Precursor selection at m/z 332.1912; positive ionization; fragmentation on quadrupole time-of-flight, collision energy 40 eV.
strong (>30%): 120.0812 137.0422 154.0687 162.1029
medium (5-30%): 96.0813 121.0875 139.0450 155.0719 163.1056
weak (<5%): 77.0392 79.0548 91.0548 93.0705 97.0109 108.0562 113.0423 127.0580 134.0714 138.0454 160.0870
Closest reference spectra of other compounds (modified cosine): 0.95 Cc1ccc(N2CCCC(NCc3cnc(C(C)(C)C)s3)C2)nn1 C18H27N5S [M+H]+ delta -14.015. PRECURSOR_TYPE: [M+H]+. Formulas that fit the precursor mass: C14H26FN5OS (-0.9 ppm), C18H31Cl2N (+1.7 ppm), C17H25N5S (+2.6 ppm), C11H27F2N5O2S (-4.3 ppm), C10H26FN5O6 (-8.4 ppm); 23 CHNOPSFCl formulas within 10 ppm. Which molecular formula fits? C17H25N5S. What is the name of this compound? [(2-tert-butyl-1,3-thiazol-5-yl)methyl]({[1-(pyridazin-3-yl)pyrrolidin-2-yl]methyl})amine. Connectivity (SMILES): CC(C)(C)c1ncc(CNCC2CCCN2c2cccnn2)s1.
